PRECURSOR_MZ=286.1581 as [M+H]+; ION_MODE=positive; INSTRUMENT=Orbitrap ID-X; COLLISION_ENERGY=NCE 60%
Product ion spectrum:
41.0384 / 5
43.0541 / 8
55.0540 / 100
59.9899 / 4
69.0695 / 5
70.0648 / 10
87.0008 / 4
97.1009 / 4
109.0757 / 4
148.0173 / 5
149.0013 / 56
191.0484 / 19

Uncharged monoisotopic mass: 285.1511. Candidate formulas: C12H25ClFNO3 (+0.4 ppm), C13H23N3O2S (-1.0 ppm), C11H17F2N7 (-1.8 ppm), C8H24ClN7S (+2.0 ppm), C21H19N (-3.2 ppm); 10 CHNOPSFCl formulas within 5 ppm. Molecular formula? C13H23N3O2S. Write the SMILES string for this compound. CC(C)n1cnc(S(=O)(=O)NC2CCCC2(C)C)c1.
